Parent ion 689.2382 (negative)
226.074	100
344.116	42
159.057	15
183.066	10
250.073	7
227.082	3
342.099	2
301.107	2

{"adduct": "[2M-H]-", "formula": "C19H15N5O2", "rdbe": "15", "smiles": "O=c1[nH]c(NC2COc3ccccc32)nc2c1cnn2-c1ccccc1", "instrument": "Bruker timsTOF Pro 2", "collision_energy": "60 eV", "ccs": "271.7"}
